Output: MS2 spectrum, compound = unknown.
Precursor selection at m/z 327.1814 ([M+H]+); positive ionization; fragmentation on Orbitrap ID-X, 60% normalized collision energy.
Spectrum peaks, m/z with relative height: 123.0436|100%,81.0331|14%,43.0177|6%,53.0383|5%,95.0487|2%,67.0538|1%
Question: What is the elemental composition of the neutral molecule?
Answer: C18H22N4O2
Question: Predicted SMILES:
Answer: Cc1ccnc(N2CC3CN(C(=O)c4cc(C)oc4C)CC3C2)n1
